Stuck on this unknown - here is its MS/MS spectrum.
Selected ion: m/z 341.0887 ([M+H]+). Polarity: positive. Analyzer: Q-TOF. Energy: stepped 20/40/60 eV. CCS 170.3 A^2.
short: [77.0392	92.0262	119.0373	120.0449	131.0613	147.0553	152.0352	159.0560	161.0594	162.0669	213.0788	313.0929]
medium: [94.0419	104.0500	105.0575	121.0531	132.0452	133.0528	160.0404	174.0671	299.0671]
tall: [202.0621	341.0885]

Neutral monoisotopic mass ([M+H]+): 341.0887 - 1.0073 = 340.0814 Da
101 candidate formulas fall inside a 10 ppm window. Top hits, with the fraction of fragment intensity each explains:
C13H13FN4O6 -1.4 ppm, 98%
C16H12N4O5 +1.9 ppm, 100%
C14H14F2N4O2S +2.6 ppm, 100%
C14H17N2O6P -2.9 ppm, 98%
Rather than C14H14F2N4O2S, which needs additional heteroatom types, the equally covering C16H12N4O5 is selected (+1.9 ppm, RDBE 13).
With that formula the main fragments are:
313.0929 C15H13N4O4+, loss of carbon monoxide (CO)
202.0621 C10H8N3O2+, loss of C6H5NO3
174.0671 C9H8N3O+, loss of C7H5NO4
152.0352 C7H6NO3+, loss of C9H7N3O2
132.0452 C8H6NO+, loss of C8H7N3O4
105.0575 C7H7N+, loss of C9H6N3O5
104.0500 C7H6N+, loss of C9H7N3O5
Substructure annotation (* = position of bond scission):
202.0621 *CC(=O)Nc1cccc(-c2nnco2)c1
152.0352 *COc1cccc([N+](=O)[O-])c1
132.0452 *CC(=O)Nc1cccc(*)c1
Annotation: O=C(COc1cccc([N+](=O)[O-])c1)Nc1cccc(-c2nnco2)c1, C16H12N4O5
